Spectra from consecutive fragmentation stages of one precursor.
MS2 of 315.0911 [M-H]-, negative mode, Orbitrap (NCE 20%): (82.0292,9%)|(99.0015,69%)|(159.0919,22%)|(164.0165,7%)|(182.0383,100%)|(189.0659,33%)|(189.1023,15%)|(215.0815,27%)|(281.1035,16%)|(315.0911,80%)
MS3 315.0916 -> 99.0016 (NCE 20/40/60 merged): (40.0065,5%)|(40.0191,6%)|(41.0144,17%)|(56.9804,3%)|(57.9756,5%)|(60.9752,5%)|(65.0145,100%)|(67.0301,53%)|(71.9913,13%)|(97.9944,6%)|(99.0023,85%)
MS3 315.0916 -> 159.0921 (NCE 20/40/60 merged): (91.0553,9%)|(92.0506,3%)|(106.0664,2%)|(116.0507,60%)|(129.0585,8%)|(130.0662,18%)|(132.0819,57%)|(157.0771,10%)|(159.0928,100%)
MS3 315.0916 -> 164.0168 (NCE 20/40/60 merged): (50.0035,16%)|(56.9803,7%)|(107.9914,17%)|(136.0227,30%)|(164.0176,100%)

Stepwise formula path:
C15H15N4O2S- -(C12H12N2O2)-> C3H3N2S-
C15H15N4O2S- -(C5H4N2O2S)-> C10H11N2-
{"formula": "C15H16N4O2S", "name": "N-(2-methylphenyl)-3-oxo-4-(1,3-thiazol-2-yl)piperazine-1-carboxamide", "smiles": "Cc1ccccc1NC(=O)N1CCN(c2nccs2)C(=O)C1"}
